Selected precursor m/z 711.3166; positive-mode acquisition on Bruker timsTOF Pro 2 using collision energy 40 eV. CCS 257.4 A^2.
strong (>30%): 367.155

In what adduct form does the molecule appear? [2M+Na]+. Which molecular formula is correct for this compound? C18H21FN4O2. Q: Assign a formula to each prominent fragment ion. 367.155 C18H21FN4NaO2+.
